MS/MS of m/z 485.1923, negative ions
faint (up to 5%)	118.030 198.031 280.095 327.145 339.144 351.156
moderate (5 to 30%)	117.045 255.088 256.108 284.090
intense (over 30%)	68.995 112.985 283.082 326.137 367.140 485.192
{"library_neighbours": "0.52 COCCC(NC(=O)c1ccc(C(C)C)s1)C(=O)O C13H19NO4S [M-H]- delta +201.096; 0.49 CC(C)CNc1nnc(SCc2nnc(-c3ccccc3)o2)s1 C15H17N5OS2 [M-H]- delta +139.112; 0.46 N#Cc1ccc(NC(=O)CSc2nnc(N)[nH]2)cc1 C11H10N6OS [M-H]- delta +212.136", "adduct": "[M-H]-", "formula": "C26H26N6O4", "fragments": "367.140 C19H19N4O4-, 339.144 C18H19N4O3-, 327.145 C17H19N4O3-, 283.082 C14H11N4O3-, 255.088 C13H11N4O2-, 118.030 C7H4NO-, 117.045 C7H5N2-", "groups": "amide; nitrile; benzene ring; imidazole; pyrimidine", "smiles": "CCCn1c(=O)c2[nH]c(-c3ccc(OCC(=O)Nc4ccc(C#N)cc4)cc3)nc2n(CCC)c1=O", "instrument": "Orbitrap ID-X", "collision_energy": "NCE 20/30/60 merged"}
